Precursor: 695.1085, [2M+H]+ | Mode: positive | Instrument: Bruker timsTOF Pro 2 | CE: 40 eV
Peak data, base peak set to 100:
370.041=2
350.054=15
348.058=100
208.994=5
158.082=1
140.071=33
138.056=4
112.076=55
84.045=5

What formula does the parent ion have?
C32H29Cl2N6O4S2+
Formula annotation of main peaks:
112.076 C6H10NO+; 84.045 C4H6NO+
Formula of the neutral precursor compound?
C16H14ClN3O2S
Determine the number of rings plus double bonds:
11
Can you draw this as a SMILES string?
CCN1CC(c2nc(-c3sc4ccccc4c3Cl)no2)CC1=O
